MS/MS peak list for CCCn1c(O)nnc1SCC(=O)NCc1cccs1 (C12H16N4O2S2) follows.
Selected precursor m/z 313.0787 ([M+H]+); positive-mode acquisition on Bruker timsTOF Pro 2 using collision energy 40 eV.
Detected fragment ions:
peak 97.0108 100 "C5H5S+"
peak 99.0064 5
peak 111.9965 3 "C3H2N3S+"
peak 117.0118 6
peak 130.0071 18 "C3H4N3OS+"
peak 144.0230 2 "C4H6N3OS+"
peak 158.0022 18 "C4H4N3O2S+"
peak 200.0491 5 "C7H10N3O2S+"
CCS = 174.1
